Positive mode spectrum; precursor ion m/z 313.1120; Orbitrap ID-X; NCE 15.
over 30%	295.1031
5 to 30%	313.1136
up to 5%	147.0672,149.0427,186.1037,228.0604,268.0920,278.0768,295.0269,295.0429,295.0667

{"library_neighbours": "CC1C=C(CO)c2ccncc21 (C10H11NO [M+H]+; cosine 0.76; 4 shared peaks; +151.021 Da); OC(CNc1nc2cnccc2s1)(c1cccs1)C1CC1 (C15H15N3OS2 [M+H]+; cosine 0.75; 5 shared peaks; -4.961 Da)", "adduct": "[M+H]+", "neutral_mass": "312.1045", "formula": "C16H16N4OS", "rdbe": "11", "smiles": "c1ccc2c(NCC(O)(c3cccs3)C3CC3)ncnc2n1"}
